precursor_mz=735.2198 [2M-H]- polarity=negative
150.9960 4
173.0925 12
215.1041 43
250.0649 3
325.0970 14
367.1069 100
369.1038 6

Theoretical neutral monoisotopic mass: 368.1139
Deduce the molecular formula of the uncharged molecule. C17H21ClN2O5
Assigned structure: CC(=O)N(CC(=O)O)CC1CN(C(=O)Cc2cccc(Cl)c2)CCO1
Instrument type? Bruker timsTOF Pro 2
Which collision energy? 20/40/60 eV combined
CCS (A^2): 260.3
